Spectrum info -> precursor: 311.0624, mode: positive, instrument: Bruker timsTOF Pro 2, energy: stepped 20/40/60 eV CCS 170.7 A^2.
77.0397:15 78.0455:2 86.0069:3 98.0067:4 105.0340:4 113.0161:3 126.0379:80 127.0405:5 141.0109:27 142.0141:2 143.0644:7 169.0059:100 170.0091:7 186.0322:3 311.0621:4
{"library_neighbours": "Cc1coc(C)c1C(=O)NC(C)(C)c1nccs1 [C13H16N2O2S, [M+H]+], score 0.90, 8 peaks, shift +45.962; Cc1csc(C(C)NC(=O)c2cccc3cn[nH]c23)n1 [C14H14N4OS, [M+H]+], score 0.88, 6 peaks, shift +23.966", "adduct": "[M+H]+", "formula": "C14H15ClN2O2S", "smiles": "Cc1cc(O)c(Cl)cc1C(=O)NC(C)(C)c1nccs1"}
